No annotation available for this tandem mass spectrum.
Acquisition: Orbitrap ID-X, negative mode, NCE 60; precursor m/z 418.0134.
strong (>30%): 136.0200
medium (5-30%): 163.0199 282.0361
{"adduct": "[M+Cl]-", "formula": "C17H12F3NO4S", "smiles": "CS(=O)(=O)c1ccc(Oc2cc(F)cc(C#N)c2)c2c1C(O)C(F)(F)C2"}
